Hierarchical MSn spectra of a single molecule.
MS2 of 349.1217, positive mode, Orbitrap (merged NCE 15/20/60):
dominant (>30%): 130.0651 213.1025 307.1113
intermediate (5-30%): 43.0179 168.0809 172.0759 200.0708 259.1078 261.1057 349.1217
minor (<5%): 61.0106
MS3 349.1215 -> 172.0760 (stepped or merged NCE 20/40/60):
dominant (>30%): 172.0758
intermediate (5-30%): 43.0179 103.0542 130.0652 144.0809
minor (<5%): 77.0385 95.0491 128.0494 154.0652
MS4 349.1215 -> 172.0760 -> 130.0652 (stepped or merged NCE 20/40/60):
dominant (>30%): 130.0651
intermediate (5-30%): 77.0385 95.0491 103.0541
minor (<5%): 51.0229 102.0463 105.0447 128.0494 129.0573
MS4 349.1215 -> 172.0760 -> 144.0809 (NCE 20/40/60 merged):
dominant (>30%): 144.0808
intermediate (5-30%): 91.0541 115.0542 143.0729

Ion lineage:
C17H21N2O4S+ -(C6H11NO3S)-> C11H10NO+ -(C2H2O)-> C9H8N+
C17H21N2O4S+ -(C6H11NO3S)-> C11H10NO+ -(CO)-> C10H10N+
1. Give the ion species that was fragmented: [M+H]+
2. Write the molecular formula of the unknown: C17H20N2O4S
3. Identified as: EiM08-11071
4. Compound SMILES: CSCCC(NC(=O)Cn1cc(C(C)=O)c2ccccc21)C(=O)O
